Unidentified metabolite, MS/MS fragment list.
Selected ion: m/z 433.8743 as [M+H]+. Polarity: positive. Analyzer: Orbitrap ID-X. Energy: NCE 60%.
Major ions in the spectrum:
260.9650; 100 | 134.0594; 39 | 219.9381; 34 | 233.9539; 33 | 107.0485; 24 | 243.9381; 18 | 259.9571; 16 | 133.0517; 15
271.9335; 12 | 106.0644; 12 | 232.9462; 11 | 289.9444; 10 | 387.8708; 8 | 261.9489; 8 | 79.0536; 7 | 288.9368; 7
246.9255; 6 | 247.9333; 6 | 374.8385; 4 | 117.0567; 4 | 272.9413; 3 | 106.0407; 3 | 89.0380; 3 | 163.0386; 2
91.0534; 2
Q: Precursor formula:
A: C9H10I2NO3+
Q: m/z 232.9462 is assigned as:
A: C7H6IO+
Q: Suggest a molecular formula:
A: C9H9I2NO3
Q: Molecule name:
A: 3,5-Diiodo-L-tyrosine
Q: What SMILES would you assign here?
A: C(N)(Cc1cc(I)c(O)c(I)c1)C(=O)O
Q: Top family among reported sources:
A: Hominidae
